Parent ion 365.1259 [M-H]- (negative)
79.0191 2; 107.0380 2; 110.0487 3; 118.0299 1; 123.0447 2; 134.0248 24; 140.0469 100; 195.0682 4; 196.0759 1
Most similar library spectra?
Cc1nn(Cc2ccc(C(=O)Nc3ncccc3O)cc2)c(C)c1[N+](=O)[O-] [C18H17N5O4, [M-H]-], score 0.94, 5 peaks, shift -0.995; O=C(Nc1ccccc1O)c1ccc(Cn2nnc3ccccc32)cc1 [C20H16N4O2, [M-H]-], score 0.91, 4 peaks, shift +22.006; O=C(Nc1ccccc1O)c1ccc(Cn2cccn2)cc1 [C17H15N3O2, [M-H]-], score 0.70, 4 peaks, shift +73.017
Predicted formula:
C19H18N4O4
What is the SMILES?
c1cccc(O)c1NC(=O)c1ccc(Cn2nc(C)c([N+](=O)[O-])c2C)cc1
Instrument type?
Bruker timsTOF Pro 2
Which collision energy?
60 eV
Collision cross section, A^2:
195.8
